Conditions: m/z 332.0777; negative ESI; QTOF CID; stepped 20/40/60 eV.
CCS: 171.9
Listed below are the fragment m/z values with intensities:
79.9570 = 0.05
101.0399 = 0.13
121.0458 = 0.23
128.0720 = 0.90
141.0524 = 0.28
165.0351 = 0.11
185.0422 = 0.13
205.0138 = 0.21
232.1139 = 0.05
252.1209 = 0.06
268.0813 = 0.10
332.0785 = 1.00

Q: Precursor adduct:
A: [M-H]-
Q: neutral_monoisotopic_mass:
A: 333.0846
Q: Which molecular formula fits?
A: C14H17F2NO4S
Q: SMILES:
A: O=C(O)C1CCCCN1S(=O)(=O)Cc1ccc(C(F)F)cc1
Q: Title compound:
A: 1-{[4-(difluoromethyl)phenyl]methanesulfonyl}piperidine-2-carboxylic acid
